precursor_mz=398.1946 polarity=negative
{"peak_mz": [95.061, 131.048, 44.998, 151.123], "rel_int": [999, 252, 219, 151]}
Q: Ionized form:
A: [M+HCOO]-
Q: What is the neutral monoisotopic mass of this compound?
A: 353.1964
Q: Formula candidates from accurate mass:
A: C18H23N7O (0.0 ppm), C20H26F3NO (-0.7 ppm), C15H32NO6P (-0.9 ppm), C16H32ClNO5 (-1.4 ppm); 19 CHNOPSFCl formulas within 5 ppm
Q: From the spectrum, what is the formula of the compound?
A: C18H23N7O
Q: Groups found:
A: amide, benzene ring, pyrazole
Q: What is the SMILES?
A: N(C(=O)c1cnn(C(C)(C)C)c1CC)c1cccc(-c2nnnn2C)c1
Q: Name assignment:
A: 1-tert-butyl-5-ethyl-N-[3-(1-methyl-1H-1,2,3,4-tetrazol-5-yl)phenyl]-1H-pyrazole-4-carboxamide
Q: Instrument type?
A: Orbitrap ID-X
Q: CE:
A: NCE 60%
